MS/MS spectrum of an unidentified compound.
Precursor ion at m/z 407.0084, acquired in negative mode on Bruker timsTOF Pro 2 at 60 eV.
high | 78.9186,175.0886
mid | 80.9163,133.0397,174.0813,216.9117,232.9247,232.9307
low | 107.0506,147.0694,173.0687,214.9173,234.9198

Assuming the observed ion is [M-H]-, M is 407.0084 + 1.0073 = 408.0157 Da.
The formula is C17H17BrN2O3S (+3.3 ppm, RDBE 10).
Identify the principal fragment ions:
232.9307 C7H6BrO2S-, loss of C10H10N2O
175.0886 C10H11N2O-, loss of C7H5BrO2S
174.0813 C10H10N2O-, loss of C7H6BrO2S
133.0397 C7H5N2O-, loss of C10H11BrO2S
78.9186 Br-, loss of C17H16N2O3S; bromide
Structural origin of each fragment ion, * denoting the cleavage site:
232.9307 *S(=O)(=O)c1cc(Br)ccc1C
175.0886 *Nc1ccc(NC(=O)C2CC2)cc1
174.0813 *Nc1ccc(NC(=O)C2CC2)cc1
133.0397 *Nc1ccc(NC(*)=O)cc1
These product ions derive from Cc1ccc(Br)cc1S(=O)(=O)Nc1ccc(NC(=O)C2CC2)cc1, molecular formula C17H17BrN2O3S.
